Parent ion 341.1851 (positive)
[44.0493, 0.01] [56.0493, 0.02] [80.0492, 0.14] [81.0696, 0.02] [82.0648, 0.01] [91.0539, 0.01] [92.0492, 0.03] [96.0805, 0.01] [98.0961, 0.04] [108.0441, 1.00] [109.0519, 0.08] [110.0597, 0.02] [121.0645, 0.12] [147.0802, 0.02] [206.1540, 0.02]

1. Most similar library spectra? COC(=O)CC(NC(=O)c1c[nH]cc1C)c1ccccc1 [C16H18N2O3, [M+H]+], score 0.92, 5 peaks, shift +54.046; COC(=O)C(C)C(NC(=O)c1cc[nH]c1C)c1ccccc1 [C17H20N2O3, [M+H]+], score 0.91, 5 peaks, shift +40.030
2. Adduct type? [M+H]+
3. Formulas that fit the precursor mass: C20H24N2O3 (-2.6 ppm), C20H27ClF2 (+2.6 ppm), C13H29FN4OS2 (+3.4 ppm); 20 CHNOPSFCl formulas within 5 ppm
4. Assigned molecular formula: C20H24N2O3
5. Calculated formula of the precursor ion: C20H25N2O3+
6. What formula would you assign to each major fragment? 121.0645 C8H9O+; 109.0519 C6H7NO+; 108.0441 C6H6NO+; 98.0961 C6H12N+; 92.0492 C6H6N+; 80.0492 C5H6N+
7. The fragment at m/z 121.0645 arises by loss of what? C12H16N2O2
8. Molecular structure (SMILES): COc1ccc(CC2CCN(C(=O)C(O)c3cccnc3)CC2)cc1
9. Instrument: Orbitrap ID-X
10. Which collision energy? 60% (normalized)
